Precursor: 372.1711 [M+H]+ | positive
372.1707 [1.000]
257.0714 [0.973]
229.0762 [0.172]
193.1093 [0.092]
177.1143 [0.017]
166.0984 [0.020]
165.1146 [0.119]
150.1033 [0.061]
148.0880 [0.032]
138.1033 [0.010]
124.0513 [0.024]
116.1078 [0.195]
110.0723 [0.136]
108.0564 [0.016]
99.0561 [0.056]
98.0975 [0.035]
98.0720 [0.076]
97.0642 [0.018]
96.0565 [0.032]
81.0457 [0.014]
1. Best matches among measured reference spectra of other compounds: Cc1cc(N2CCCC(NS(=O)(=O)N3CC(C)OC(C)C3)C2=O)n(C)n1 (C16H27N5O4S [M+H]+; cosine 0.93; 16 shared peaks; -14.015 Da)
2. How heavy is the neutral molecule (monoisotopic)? 371.1627
3. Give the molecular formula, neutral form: C15H25N5O4S
4. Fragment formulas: 257.0714 C9H13N4O3S+; 229.0762 C8H13N4O2S+; 193.1093 C9H13N4O+; 165.1146 C8H13N4+; 150.1033 C8H12N3+; 116.1078 C6H14NO+; 110.0723 C5H8N3+; 98.0720 C4H8N3+
5. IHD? 6
6. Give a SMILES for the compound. CC1CN(S(=O)(=O)NC2CCCN(c3ccnn3C)C2=O)CC(C)O1
7. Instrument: Bruker timsTOF Pro 2
8. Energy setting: stepped 20/40/60 eV
9. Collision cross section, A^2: 187.8
